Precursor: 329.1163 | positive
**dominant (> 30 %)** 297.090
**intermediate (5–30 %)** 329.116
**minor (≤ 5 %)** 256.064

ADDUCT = [M+H]+
FORMULA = C17H17ClN4O
NEUTRAL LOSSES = CH4O (methanol) to 297.090
GROUPS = methoxy; benzene ring; pyridine; pyrimidine; aryl chloride
SMILES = COC(C)(CNc1ncnc2cnccc12)c1cccc(Cl)c1
INSTRUMENT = Orbitrap ID-X
COLLISION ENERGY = NCE 20
